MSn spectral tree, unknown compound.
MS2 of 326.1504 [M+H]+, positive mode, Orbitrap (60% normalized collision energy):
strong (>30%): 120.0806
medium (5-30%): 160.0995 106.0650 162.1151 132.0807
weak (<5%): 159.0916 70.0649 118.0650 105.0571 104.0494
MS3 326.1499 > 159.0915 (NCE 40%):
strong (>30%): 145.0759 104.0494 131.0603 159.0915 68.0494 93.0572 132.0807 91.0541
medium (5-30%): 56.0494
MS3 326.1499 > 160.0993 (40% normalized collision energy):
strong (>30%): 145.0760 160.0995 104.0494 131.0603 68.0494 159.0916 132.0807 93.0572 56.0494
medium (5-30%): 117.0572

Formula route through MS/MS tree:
C18H20N3O3+ -(C8H9NO3)-> C10H11N2+
C18H20N3O3+ -(C8H8NO3)-> C10H12N2+
{"formula": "C18H19N3O3", "smiles": "O=c1cc(CN2CCN(c3ccccc3)CC2)occ1OCC#N"}
